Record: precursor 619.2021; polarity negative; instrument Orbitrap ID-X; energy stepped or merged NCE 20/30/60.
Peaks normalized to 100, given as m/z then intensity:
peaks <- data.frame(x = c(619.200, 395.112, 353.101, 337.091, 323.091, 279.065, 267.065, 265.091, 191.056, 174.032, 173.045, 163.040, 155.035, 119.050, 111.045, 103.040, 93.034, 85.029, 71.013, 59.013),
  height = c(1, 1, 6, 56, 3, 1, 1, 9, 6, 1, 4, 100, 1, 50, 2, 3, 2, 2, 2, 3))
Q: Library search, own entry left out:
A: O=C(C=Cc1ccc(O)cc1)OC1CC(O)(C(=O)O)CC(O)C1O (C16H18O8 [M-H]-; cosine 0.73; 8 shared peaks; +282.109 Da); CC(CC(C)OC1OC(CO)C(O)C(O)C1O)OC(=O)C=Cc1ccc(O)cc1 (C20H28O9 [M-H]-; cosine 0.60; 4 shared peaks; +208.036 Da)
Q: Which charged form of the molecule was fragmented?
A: [M-H]-
Q: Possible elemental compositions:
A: C28H39Cl2F5O5 (-0.2 ppm), C31H35ClF2N2O7 (-1.1 ppm), C30H36O14 (-1.8 ppm), C24H40ClF2N2O10P (+2.7 ppm), C34H35Cl2FN4O2 (-4.4 ppm); 446 CHNOPSFCl formulas within 5 ppm
Q: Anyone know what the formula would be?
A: C30H36O14
Q: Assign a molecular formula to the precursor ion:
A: C30H35O14-
Q: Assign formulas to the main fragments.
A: 353.101 C20H17O6-, 337.091 C16H17O8-, 265.091 C10H17O8-, 191.056 C7H11O6-, 173.045 C7H9O5-, 163.040 C9H7O3-, 119.050 C8H7O-, 103.040 C4H7O3-
Q: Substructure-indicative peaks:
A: 163.040 = coumarate, 59.013 = acetate or sugar cross-ring ion
Q: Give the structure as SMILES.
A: C1(CO)c2cc(C=CC(=O)OCC3OC(OC(C)(C)C(=O)O)C(O)C(O)C3O)cc(OC)c2OC1c1ccc(O)c(OC)c1
